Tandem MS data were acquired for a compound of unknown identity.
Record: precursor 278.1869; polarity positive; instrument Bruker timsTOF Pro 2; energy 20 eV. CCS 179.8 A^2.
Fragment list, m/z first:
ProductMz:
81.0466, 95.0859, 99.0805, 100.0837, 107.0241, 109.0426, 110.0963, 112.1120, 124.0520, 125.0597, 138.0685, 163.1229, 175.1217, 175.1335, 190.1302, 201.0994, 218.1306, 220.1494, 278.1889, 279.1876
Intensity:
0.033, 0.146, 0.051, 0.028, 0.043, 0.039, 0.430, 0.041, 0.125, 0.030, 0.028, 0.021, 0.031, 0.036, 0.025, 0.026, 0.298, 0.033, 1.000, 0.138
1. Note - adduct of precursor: [M+H]+
2. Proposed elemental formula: C15H23N3O2
3. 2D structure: CCCOC1(CNC(=O)c2cnccn2)CCCCC1
4. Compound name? N-[(1-propoxycyclohexyl)methyl]pyrazine-2-carboxamide
